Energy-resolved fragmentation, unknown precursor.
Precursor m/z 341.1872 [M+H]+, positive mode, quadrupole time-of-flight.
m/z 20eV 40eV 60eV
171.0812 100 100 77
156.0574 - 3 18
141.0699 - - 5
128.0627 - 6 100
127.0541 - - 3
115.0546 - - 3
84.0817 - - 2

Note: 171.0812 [C12H11O+] is the top peak at low CE, replaced by 128.0627 [C10H8+] once the energy is high.
Q: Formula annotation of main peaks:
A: 171.0812 C12H11O+, 156.0574 C11H8O+, 128.0627 C10H8+
Q: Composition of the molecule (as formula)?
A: C20H24N2O3
Q: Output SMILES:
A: COc1ccc2cc(CNC(=O)C3CCCN(C(C)=O)C3)ccc2c1
